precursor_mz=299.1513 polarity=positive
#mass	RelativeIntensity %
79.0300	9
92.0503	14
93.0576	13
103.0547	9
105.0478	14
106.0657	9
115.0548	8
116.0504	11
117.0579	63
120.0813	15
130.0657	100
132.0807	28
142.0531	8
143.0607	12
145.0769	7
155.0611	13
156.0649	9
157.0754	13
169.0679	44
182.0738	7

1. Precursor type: [M+H]+
2. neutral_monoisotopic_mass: 298.1430
3. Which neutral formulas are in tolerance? C16H18N4O2 (+3.5 ppm), C12H23FO7 (+4.2 ppm), C8H22N6O4S (+5.7 ppm), C11H19ClN8 (+6.4 ppm), C12H24ClFN2O3 (-6.5 ppm); 29 CHNOPSFCl formulas within 10 ppm
4. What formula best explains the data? C16H18N4O2
5. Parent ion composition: C16H19N4O2+
6. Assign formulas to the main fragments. 132.0807 C9H10N+; 130.0657 C9H8N+; 117.0579 C8H7N+
7. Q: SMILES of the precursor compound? CCOC(=O)c1cnc(N2CCC(c3ccncc3)C2)cn1
8. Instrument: Bruker timsTOF Pro 2
9. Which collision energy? 60 eV
10. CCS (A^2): 177.1
